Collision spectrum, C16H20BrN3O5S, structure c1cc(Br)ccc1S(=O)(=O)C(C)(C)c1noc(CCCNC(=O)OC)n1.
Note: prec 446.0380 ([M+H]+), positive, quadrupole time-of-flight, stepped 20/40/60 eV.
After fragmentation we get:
mass;I;Ion
194.093;100.0;C9H12N3O2+
112.039;64.9;
414.013;59.3;C15H17BrN3O4S+
69.034;25.3;C4H5O+
83.060;16.6;C4H7N2+
84.044;16.1;C4H6NO+
202.916;12.1;C6H4BrOS+
446.039;8.9;C16H21BrN3O5S+
226.118;7.3;C10H16N3O3+
220.927;6.2;C6H6BrO2S+
109.040;6.1;C5H5N2O+
100.076;5.4;C5H10NO+
